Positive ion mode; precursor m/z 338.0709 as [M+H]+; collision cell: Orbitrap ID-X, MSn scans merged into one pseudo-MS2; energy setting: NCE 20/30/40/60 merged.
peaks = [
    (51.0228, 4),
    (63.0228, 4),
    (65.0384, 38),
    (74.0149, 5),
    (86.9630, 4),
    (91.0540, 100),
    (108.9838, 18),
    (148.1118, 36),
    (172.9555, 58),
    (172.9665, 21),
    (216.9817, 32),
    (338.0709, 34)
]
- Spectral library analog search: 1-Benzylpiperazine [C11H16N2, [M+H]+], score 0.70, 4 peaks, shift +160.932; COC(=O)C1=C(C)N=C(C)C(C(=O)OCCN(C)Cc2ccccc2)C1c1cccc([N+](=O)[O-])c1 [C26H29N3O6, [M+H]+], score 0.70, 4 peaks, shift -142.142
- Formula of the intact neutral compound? C17H17Cl2NO2
- Annotated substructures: ester, tertiary amine, benzene ring, aryl chloride
- Elucidated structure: CN(CCOC(=O)c1ccc(Cl)cc1Cl)Cc1ccccc1
